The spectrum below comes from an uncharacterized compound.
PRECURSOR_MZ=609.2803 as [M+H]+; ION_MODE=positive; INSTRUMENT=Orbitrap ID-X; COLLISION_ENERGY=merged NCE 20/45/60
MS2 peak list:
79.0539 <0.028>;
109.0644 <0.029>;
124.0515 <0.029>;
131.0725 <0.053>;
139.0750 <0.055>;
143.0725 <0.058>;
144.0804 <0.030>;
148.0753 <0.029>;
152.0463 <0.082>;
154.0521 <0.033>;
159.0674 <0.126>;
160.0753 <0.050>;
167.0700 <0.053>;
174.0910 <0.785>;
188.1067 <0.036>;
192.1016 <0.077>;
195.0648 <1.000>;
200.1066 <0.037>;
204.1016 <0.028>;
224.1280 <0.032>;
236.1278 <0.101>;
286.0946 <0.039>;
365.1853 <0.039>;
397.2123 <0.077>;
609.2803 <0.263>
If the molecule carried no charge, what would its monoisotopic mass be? 608.2734. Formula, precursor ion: C33H41N2O9+. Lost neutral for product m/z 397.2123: C10H12O5. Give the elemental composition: C33H40N2O9. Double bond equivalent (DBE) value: 15. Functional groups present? ester, methoxy, tertiary amine, benzene ring, indole, piperidine. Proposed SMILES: COC(=O)C1C2CC3c4[nH]c5cc(OC)ccc5c4CCN3CC2CC(OC(=O)c2cc(OC)c(OC)c(OC)c2)C1OC. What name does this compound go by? reserpine. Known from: Rauvolfia serpentina, Rauvolfia verticillata, Alstonia constricta, Vinca minor, among others.
